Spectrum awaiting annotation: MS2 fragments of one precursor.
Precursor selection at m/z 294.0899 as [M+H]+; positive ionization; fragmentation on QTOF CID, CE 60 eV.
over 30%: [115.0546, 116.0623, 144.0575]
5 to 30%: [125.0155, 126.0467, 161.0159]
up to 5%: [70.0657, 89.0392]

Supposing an [M+H]+ ion, M works out to 294.0899 - 1.0073 = 293.0826 Da.
Of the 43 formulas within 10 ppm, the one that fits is C15H16ClNO3 (+2.6 ppm, RDBE 8).
Peak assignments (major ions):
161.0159 C10H6Cl+, loss of C5H11NO3
126.0467 C10H6+, loss of C5H11ClNO3
125.0155 C7H6Cl+, loss of C8H11NO3; chlorobenzyl
116.0623 C9H8+, loss of C6H9ClNO3
115.0546 C9H7+, loss of C6H10ClNO3
89.0392 C7H5+, loss of C8H12ClNO3
Fragment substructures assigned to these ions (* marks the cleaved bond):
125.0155 *C(*)c1ccccc1Cl
116.0623 *c1ccccc1C1CC1*
115.0546 *c1ccccc1C1CC1*
Correct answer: O=C(O)C1CCCN1C(=O)C1CC1c1ccccc1Cl with formula C15H16ClNO3
